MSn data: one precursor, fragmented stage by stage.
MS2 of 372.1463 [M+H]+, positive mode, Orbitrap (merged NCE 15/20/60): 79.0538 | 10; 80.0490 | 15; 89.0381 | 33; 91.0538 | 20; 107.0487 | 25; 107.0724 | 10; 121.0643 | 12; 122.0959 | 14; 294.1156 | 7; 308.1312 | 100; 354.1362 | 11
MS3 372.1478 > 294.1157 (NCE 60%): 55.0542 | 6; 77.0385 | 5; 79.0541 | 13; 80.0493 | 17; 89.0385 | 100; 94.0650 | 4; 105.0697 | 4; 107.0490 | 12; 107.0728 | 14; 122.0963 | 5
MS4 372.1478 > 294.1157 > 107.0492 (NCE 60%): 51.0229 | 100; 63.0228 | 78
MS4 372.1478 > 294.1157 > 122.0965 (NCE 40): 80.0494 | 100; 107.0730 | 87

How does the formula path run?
C17H26NO6S+ -(C2H6O3)-> C15H20NO3S+ -(C8H13NO2S)-> C7H7O+
C17H26NO6S+ -(C2H6O3)-> C15H20NO3S+ -(C7H8O3S)-> C8H12N+
What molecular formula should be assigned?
C17H25NO6S
Deduced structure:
COCc1cccc(S(=O)(=O)N2CCC(O)(C(C)(C)C(=O)O)CC2)c1
